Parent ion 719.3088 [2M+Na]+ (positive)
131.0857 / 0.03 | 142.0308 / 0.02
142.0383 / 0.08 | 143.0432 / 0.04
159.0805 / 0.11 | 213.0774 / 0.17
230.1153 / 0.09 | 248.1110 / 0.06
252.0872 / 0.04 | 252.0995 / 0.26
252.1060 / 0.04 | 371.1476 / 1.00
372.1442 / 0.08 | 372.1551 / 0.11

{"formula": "C20H20N4O2", "smiles": "Cc1cccc(C2CC2C(=O)N(C)Cc2nc(-c3cccnc3)no2)c1", "instrument": "Bruker timsTOF Pro 2", "collision_energy": "60 eV", "ccs": "261.8"}
